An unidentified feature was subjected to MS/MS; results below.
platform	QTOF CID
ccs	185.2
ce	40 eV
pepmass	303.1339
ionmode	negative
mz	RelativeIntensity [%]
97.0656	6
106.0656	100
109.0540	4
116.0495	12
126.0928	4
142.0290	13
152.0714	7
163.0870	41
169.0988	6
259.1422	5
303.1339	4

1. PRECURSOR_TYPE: [M-H]-
2. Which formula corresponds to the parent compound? C16H20N2O4
3. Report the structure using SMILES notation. Cc1cc(NC(=O)CN2CCCCCC2=O)cc(C(=O)O)c1
